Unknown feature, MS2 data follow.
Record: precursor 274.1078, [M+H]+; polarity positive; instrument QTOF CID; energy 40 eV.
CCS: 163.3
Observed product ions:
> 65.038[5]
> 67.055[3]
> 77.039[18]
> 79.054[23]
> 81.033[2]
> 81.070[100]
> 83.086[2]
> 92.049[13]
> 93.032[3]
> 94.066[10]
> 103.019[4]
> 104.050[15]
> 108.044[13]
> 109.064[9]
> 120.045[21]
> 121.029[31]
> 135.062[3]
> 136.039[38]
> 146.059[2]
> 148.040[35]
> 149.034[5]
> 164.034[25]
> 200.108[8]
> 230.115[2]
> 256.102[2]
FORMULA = C15H15NO4
SMILES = O=C(O)c1ccc(N2C(=O)C3CCCCC3C2=O)cc1
